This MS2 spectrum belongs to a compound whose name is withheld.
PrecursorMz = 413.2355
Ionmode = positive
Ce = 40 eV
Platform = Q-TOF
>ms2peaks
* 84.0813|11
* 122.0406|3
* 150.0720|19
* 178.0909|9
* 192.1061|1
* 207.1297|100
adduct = [M+H]+
formula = C23H29FN4O2
smiles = Cc1ccc(NC(=O)CN(C)C(=O)C(C)N2CCN(c3ccc(F)cc3)CC2)cc1
